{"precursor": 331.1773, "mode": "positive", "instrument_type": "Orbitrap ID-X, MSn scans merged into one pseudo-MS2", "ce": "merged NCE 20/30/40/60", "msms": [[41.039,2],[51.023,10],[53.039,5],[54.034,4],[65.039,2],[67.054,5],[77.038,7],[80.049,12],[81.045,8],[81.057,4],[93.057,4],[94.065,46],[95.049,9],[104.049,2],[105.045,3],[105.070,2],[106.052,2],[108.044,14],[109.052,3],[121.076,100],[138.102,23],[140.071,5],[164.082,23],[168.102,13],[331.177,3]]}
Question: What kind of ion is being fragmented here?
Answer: [M+H]+
Question: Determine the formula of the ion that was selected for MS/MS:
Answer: C17H23N4O3+
Question: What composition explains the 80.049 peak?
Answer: C5H6N+
Question: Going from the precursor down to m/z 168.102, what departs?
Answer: C8H9N3O
Question: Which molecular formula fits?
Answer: C17H22N4O3
Question: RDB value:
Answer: 9
Question: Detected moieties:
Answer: methoxy, urea, benzene ring, pyrazole
Question: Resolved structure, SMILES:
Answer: CCOc1ccc(NC(=O)NC2CCc3[nH]ncc3C2)cc1OC
